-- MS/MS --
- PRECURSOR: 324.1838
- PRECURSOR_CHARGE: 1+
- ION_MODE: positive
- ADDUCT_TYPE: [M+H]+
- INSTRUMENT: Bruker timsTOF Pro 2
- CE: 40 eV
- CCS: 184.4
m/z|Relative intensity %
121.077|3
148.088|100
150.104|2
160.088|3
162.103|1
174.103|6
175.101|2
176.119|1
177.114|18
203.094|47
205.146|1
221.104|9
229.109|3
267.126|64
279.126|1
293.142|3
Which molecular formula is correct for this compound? C15H22FN5O2
Which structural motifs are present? tertiary amine; aniline nitrogen; carbamate; piperazine; pyrimidine
Enter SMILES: CN1CCN(c2ncc3c(n2)CCN(C(=O)OCCF)C3)CC1
